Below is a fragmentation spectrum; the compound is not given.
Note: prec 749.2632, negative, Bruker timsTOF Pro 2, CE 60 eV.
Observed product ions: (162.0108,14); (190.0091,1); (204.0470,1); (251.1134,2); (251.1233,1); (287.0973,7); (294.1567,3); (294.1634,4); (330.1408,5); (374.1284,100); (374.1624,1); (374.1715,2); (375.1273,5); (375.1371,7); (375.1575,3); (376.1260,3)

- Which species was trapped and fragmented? [2M-H]-
- Give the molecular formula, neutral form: C19H22ClN3O3
- Give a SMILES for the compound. CN(CC(=O)O)C1CCCN(C(=O)c2ccc(Cl)c3cccnc23)CC1
